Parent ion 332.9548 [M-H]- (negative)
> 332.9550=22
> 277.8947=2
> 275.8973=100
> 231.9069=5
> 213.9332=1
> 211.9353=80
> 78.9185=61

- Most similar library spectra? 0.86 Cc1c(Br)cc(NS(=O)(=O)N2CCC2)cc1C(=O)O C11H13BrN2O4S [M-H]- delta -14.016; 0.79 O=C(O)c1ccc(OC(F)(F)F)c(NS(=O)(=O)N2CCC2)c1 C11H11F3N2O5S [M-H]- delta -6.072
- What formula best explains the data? C10H11BrN2O4S
- Informative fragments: 78.9185 = bromide
- 2D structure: O=C(O)c1cc(Br)cc(NS(=O)(=O)N2CCC2)c1
- Name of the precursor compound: 3-[(azetidine-1-sulfonyl)amino]-5-bromobenzoic acid
- Instrument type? Bruker timsTOF Pro 2
- CE: 20/40/60 eV combined
- CCS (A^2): 161.9
